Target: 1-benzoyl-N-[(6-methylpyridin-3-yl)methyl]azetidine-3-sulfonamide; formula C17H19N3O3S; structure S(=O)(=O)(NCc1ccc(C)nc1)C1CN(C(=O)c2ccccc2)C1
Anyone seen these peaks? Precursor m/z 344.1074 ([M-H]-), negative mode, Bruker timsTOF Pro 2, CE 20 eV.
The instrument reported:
* 64.9716 | 9
* 120.0454 | 62
* 160.0768 | 36
* 185.0381 | 27
* 280.1456 | 21
* 344.1075 | 100
CCS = 186.1
